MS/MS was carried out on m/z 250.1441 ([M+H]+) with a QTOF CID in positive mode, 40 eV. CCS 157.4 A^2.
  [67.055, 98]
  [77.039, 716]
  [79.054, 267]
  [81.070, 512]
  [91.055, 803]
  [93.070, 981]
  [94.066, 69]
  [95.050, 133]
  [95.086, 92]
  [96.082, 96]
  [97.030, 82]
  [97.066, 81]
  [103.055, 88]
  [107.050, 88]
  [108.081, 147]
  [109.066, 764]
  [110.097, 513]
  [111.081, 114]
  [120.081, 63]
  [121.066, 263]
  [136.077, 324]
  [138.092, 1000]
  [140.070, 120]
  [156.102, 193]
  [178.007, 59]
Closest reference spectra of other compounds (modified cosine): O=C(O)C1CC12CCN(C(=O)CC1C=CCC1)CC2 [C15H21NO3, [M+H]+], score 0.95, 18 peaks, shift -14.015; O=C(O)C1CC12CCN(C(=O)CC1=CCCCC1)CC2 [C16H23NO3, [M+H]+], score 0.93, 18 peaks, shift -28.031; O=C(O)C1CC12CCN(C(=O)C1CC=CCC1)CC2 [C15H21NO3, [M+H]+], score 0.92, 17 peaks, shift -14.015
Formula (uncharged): C14H19NO3
Annotation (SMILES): C1(C(=O)N2CCC3(CC2)CC3C(=O)O)CC=CC1
